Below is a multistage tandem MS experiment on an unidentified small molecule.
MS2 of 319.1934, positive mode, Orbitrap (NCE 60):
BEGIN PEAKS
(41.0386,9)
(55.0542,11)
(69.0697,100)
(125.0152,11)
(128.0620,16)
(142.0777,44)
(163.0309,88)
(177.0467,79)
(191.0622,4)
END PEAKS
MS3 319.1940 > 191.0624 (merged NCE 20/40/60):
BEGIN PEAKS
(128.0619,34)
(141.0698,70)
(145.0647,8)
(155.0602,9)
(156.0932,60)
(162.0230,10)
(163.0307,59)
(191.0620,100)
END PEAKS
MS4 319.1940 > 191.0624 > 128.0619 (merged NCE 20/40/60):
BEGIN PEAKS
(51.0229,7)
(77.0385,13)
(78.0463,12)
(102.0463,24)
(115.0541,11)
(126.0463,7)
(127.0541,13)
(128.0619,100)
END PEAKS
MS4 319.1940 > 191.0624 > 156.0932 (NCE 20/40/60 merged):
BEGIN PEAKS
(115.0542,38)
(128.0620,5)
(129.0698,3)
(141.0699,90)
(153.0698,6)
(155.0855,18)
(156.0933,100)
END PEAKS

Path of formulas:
C19H28ClN2+ -(C7H16N2)-> C12H12Cl+ -(C2H4Cl)-> C10H8+
C19H28ClN2+ -(C7H16N2)-> C12H12Cl+ -(Cl)-> C12H12+
How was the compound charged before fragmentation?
[M+H]+
Which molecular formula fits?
C19H27ClN2
Resolved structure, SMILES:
CC1(C)CCC(CN2CCNCC2)=C(c2ccc(Cl)cc2)C1
